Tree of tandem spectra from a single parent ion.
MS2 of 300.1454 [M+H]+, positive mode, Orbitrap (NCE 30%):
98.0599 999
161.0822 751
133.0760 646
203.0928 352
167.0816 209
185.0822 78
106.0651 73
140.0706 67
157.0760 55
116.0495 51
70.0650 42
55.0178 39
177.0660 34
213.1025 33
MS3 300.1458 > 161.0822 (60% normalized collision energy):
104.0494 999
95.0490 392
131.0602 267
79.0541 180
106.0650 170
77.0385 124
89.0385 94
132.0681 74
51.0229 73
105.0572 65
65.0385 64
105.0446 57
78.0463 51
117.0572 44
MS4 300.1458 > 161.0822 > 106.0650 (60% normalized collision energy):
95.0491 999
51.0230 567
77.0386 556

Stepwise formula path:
C15H18N5O2+ -(C7H9NO2)-> C8H9N4+ -(CHN3)-> C7H8N+
1. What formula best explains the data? C15H17N5O2
2. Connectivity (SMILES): O=C(CC1CCCC(=O)N1)Nc1cn(-c2ccccc2)nn1
